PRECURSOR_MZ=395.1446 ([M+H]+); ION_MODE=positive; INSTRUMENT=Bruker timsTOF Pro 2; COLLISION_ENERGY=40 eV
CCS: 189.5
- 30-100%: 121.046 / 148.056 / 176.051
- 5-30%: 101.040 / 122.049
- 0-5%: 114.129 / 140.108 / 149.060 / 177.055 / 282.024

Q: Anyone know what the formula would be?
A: C19H23FN2O4S
Q: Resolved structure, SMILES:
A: CCC1CCCCN1C(=O)CS(=O)(=O)Cc1coc(-c2cccc(F)c2)n1
Q: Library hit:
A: 1-(2-ethylpiperidin-1-yl)-2-{[2-(3-fluorophenyl)-1,3-oxazol-4-yl]methanesulfonyl}ethan-1-one
